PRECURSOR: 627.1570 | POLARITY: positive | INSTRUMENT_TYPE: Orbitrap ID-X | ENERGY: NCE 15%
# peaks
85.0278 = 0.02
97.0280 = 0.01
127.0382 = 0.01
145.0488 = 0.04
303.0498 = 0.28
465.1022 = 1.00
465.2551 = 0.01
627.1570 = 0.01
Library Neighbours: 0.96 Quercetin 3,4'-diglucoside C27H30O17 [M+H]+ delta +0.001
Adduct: [M+H]+
Neutral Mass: 626.1483
Candidate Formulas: C18H36Cl2F4N6O5S2 (-0.7 ppm), C33H30F3O5PS (-1.0 ppm), C27H30O17 (+2.3 ppm), C26H33F3O10S2 (+4.8 ppm); 561 CHNOPSFCl formulas within 5 ppm
Formula: C27H30O17
Np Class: Shikimates and Phenylpropanoids; Flavonoids; Flavonols
Groups: phenol, alcohol, glycoside, benzene ring
Smiles: O=c1c(OC2OC(CO)C(O)C(O)C2O)c(-c2ccc(O)cc2)oc2c(OC3OC(CO)C(O)C(O)C3O)c(O)cc(O)c12
Name: Linocinamarin
Reported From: Rhodiola rosea
